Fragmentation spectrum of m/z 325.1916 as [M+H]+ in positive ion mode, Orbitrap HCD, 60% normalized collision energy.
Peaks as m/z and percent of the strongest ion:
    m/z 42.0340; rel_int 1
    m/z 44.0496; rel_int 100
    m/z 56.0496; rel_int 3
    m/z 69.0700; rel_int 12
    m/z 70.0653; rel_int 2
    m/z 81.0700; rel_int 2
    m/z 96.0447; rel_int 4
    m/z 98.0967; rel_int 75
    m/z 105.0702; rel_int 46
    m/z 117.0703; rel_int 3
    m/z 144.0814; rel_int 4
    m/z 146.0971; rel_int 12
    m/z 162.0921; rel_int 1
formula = C20H24N2O2
smiles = c1(CC(=O)N2CCCC(COc3ccncc3)C2)cccc(C)c1
